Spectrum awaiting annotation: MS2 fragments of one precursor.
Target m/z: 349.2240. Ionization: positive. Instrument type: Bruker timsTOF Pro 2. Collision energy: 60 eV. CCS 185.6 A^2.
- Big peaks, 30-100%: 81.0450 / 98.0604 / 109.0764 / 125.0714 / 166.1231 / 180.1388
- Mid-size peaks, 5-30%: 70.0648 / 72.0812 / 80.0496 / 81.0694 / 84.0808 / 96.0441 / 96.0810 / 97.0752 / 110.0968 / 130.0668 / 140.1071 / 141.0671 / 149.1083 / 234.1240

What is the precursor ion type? [M+H]+. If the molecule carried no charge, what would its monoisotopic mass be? 348.2161. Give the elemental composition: C18H28N4O3. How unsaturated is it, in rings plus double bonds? 7. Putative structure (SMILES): Cn1c(CN2CCC(CC(=O)N3CCCC3)CC2)cc(=O)n(C)c1=O.
